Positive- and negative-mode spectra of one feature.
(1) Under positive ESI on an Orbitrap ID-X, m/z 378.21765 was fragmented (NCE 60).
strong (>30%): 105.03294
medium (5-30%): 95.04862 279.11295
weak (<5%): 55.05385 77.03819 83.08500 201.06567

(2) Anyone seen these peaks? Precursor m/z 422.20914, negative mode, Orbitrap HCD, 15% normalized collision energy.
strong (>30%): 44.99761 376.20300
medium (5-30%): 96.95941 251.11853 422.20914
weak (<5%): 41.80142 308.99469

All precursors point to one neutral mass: 377.2104 from 378.21765 as [M+H]+, 377.2109 from 422.20914 as [M+HCOO]-.
1. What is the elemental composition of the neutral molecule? C23H27N3O2
2. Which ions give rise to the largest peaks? from the [M+HCOO]- precursor, 376.20300 C23H26N3O2-; 251.11853 C16H15N2O-
3. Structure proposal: O=C(Nc1ccc2c(c1)CN(C(=O)c1ccccc1)CC2)NC1CCCCC1
